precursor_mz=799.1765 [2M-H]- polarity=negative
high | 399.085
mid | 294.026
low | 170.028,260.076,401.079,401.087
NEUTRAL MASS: 400.0915
FORMULA: C20H20N2O3S2
PRECURSOR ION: C40H39N4O6S4-
FRAGMENTS: 260.076 C14H14NO2S-; 170.028 C7H8NO2S-
SMILES: Cc1ccc(S(=O)(=O)NCc2ccccc2)cc1C(=O)NCc1cccs1
INSTRUMENT: Bruker timsTOF Pro 2
COLLISION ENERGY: stepped 20/40/60 eV
CCS: 260.3
